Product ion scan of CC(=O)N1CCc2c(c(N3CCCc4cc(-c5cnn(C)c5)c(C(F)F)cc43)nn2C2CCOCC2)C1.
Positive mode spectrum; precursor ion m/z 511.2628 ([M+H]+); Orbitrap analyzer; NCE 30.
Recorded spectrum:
         m/e    Rel. Int.
=========================
    387.1939            8
    429.2390            9
    471.2501          100
